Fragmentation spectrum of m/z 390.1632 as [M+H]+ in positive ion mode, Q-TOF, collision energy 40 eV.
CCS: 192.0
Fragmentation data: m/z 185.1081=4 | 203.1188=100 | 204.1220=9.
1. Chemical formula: C20H21F2N3O3
2. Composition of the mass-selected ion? C20H22F2N3O3+
3. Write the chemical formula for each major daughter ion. 185.1081 C9H14FN2O+
4. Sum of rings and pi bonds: 11
5. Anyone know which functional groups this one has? amide, lactam, aniline nitrogen, benzene ring
6. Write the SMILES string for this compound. CC(Nc1cccc(N2CCCC2=O)c1)C(=O)Nc1ccccc1OC(F)F
7. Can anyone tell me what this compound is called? N-[2-(difluoromethoxy)phenyl]-2-{[3-(2-oxopyrrolidin-1-yl)phenyl]amino}propanamide
